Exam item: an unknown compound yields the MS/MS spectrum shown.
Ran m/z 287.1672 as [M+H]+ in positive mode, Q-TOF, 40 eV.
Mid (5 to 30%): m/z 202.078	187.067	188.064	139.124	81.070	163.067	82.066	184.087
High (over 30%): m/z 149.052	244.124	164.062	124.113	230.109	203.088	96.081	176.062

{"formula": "C16H19FN4", "name": "rac-5-fluoro-4-[(1R,6S)-3-methyl-3,9-diazabicyclo[4.2.1]nonan-9-yl]quinazoline", "smiles": "CN1CCC2CCC(C1)N2c1ncnc2cccc(F)c12"}
